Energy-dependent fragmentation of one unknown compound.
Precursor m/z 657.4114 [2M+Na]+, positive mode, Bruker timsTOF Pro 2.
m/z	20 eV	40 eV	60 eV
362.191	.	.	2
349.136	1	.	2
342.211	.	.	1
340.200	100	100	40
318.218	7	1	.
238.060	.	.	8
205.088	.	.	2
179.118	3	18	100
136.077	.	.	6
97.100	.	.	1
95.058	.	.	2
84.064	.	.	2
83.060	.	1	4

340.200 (C18H27N3NaO2+) rules the low-energy spectrum, and 179.118 (C10H15N2O+) rules the high-energy one.
fragments: 340.200 C18H27N3NaO2+; 179.118 C10H15N2O+
formula: C18H27N3O2
smiles: CC1(C)CCCC1NC(=O)N1CCN(c2cccc(O)c2)CC1
